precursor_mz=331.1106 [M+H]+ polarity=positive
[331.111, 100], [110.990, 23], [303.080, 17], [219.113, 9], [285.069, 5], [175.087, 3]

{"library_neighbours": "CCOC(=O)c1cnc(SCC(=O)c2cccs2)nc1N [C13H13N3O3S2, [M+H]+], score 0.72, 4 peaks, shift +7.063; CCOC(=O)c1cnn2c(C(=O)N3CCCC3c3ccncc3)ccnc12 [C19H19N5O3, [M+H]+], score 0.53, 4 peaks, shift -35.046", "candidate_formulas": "C17H18N2O3S (-1.5 ppm), C11H19N6O2PS (+1.6 ppm), C14H16F2N2O5 (+1.8 ppm), C10H21ClFN4O3P (+2.8 ppm); 38 CHNOPSFCl formulas within 5 ppm", "formula": "C17H18N2O3S", "fragments": "303.080 C15H15N2O3S+; 219.113 C12H15N2O2+; 110.990 C5H3OS+", "groups": "amide, carbamate, benzene ring, thiophene", "smiles": "CCOC(=O)Nc1ccc2c(c1)CCCN2C(=O)c1cccs1", "instrument": "Orbitrap ID-X", "collision_energy": "20% (normalized)"}
